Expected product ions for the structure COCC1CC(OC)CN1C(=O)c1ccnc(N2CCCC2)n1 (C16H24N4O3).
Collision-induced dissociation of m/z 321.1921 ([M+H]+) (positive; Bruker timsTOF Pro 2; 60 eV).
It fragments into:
BIG PEAKS (above 30% of base peak): [106.041 [C5H4N3+] 148.088 [C8H10N3+]]
MID-SIZE PEAKS (5-30%): [79.030 [C4H3N2+] 94.040 [C4H4N3+] 108.056 [C5H6N3+] 119.061 [C7H7N2+] 120.056 [C6H6N3+]]
SMALL PEAKS (below 5%): [133.064]
Ion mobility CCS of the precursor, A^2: 178.7
